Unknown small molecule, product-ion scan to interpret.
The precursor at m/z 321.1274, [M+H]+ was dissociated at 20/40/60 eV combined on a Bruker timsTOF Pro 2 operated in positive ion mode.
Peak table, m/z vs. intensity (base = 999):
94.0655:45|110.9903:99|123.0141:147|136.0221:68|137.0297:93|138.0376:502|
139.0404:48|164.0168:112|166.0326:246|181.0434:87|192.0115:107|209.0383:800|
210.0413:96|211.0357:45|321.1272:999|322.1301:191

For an [M+H]+ ion, the uncharged species has mass 321.1274 - 1.0073 = 320.1201 Da.
Candidates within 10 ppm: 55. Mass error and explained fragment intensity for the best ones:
C9H20N8OS2 -0.1 ppm, 50%
C13H21FN2O4S -1.5 ppm, 50%
C16H20N2O3S +2.1 ppm, 86%
C11H21ClN6OS +4.7 ppm, 50%
C10H21N6O2PS +5.3 ppm, 84%
Top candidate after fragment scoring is C16H20N2O3S at +2.1 ppm with RDBE 8.
Here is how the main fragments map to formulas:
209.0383 C9H9N2O2S+, loss of C7H12O
192.0115 C9H6NO2S+, loss of C7H15NO
181.0434 C8H9N2OS+, loss of C8H12O2
166.0326 C8H8NOS+, loss of C8H13NO2
164.0168 C8H6NOS+, loss of C8H15NO2
138.0376 C7H8NS+, loss of C9H13NO3
137.0297 C7H7NS+, loss of C9H14NO3
123.0141 C6H5NS+, loss of C10H16NO3
110.9903 C5H3OS+, loss of C11H18N2O2
Fragment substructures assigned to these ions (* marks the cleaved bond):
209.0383 *NC(=O)c1nc(-c2ccco2)sc1C
192.0115 *C(=O)c1nc(-c2ccco2)sc1C
166.0326 *c1nc(-c2ccco2)sc1C
164.0168 *c1nc(-c2ccco2)sc1C
It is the C16H20N2O3S compound drawn as CCC1(NC(=O)c2nc(-c3ccco3)sc2C)CCOCC1.
